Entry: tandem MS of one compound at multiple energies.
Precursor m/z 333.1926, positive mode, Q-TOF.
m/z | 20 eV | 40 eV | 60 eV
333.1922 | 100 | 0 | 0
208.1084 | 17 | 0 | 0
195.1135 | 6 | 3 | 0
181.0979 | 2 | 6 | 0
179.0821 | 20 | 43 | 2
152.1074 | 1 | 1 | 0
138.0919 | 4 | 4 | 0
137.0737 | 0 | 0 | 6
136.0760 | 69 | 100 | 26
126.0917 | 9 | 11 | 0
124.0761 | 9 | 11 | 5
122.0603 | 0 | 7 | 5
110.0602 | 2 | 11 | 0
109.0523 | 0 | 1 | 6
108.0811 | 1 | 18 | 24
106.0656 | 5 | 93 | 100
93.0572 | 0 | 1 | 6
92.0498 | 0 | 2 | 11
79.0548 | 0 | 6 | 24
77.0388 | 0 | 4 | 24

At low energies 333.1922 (C17H25N4O3+) dominates the spectrum; 106.0656 (C7H8N+) does so at high energies.
Question: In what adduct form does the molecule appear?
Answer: [M+H]+
Question: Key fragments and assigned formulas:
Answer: 208.1084 C10H14N3O2+; 179.0821 C9H11N2O2+; 136.0760 C8H10NO+; 126.0917 C7H12NO+; 124.0761 C7H10NO+; 110.0602 C6H8NO+; 108.0811 C7H10N+; 106.0656 C7H8N+
Question: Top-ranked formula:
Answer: C17H24N4O3
Question: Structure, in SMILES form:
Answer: n1c(C)ccc(CNC(=O)NCc2c(CC)noc2CC)c1OC
